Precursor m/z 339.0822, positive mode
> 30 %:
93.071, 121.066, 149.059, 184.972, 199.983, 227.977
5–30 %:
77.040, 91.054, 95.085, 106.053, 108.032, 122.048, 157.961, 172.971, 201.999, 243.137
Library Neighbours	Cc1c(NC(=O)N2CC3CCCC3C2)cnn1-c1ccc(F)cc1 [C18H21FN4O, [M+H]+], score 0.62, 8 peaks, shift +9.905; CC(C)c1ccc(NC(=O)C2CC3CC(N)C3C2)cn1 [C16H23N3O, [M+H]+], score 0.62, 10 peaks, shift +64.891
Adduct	[M+H]+
Neutral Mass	338.0742
Formula	C14H19BrN4O
Precursor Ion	C14H20BrN4O+
Fragments	227.977 C7H7BrN3O+; 184.972 C6H6BrN2+; 149.059 C7H7N3O+; 121.066 C8H9O+; 93.071 C7H9+
Rdbe	7
Name	3-{3-bromo-4H,5H,6H,7H-pyrazolo[1,5-a]pyrazine-5-carbonyl}bicyclo[3.2.0]heptan-6-amine
Smiles	NC1CC2CC(C(=O)N3CCn4ncc(Br)c4C3)CC12
Instrument	Bruker timsTOF Pro 2
Collision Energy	40 eV
Ccs	170.3
